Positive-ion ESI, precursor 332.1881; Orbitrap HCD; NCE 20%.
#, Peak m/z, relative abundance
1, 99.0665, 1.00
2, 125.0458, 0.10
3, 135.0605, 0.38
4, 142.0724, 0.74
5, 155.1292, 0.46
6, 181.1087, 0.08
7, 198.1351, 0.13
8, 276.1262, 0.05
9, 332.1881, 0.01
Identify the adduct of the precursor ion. [M+H]+. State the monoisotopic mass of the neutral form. 331.1808. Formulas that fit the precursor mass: C17H22FN5O (0.0 ppm), C13H27F2NO6 (+0.5 ppm), C14H28F3NO2S (+4.6 ppm); 12 CHNOPSFCl formulas within 5 ppm. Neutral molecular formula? C17H22FN5O. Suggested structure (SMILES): CC(C)(C)n1ncnc1CNC(=O)NC1CCc2cc(F)ccc21.
